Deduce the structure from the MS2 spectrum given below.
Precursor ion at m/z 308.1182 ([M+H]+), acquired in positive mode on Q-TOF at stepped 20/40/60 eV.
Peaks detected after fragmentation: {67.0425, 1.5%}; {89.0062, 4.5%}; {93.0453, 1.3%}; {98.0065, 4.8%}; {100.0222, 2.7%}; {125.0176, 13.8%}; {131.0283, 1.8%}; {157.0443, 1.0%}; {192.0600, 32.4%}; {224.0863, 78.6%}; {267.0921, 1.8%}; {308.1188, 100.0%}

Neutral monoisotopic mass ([M+H]+): 308.1182 - 1.0073 = 307.1109 Da
Mass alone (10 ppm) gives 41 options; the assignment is C13H17N5O2S, error +2.0 ppm, RDBE 8.
Annotated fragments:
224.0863 C10H14N3OS+, loss of C3H4N2O
192.0600 C9H10N3S+, loss of C4H8N2O2
125.0176 C5H5N2S+, loss of C8H13N3O2
Identified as COC1CC(c2nnc(C)o2)N(c2nc(C3CC3)ns2)C1 (molecular formula C13H17N5O2S).
